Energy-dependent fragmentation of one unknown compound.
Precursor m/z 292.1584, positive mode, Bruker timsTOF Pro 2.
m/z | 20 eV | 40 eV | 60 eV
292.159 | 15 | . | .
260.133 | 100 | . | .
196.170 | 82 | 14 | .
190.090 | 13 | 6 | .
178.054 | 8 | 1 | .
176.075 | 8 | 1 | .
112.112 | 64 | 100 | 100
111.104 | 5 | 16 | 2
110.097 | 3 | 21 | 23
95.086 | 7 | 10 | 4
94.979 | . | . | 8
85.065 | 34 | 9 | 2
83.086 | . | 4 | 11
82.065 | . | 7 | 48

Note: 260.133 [C12H22NO3S+] is the top peak at low CE, replaced by 112.112 [C7H14N+] once the energy is high.
{"adduct": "[M+H]+", "formula": "C13H25NO4S", "smiles": "COCC1CCCN(S(=O)(=O)CC2CCCO2)CC1"}
